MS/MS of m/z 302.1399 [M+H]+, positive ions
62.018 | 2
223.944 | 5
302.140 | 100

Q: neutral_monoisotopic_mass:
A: 301.1327
Q: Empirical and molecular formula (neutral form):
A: C18H15N5
Q: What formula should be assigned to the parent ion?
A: C18H16N5+
Q: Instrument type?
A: Orbitrap ID-X
Q: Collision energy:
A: NCE 20%
